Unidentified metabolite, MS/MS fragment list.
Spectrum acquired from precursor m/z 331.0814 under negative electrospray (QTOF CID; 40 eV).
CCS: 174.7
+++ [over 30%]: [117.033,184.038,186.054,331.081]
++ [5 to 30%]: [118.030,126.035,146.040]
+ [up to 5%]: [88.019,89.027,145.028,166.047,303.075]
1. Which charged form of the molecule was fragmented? [M-H]-
2. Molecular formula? C16H11F3N4O
3. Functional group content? amide, benzene ring, trifluoromethyl
4. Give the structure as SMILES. O=C(c1ccc2[nH]nnc2c1)N1CCc2c1cccc2C(F)(F)F
